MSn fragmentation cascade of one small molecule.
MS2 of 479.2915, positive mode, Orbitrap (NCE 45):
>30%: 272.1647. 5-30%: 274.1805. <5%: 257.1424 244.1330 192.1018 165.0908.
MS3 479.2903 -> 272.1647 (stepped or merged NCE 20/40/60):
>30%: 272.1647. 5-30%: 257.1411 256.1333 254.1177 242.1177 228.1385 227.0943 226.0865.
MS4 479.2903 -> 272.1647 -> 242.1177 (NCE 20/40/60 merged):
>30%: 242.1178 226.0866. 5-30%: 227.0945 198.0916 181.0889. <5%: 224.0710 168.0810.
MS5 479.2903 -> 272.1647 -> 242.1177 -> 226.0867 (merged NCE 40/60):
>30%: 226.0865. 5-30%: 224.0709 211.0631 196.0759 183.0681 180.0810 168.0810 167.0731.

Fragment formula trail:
C29H39N2O4+ -(C12H17NO2)-> C17H22NO2+ -(C2H6)-> C15H16NO2+ -(CH4)-> C14H12NO2+
1. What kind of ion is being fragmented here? [M+H]+
2. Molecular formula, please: C29H38N2O4
3. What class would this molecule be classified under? Emetine alkaloids
4. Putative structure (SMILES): CCC1CN2CCc3cc(OC)c(OC)cc3C2CC1CC1=NCCc2cc(OC)c(OC)cc21
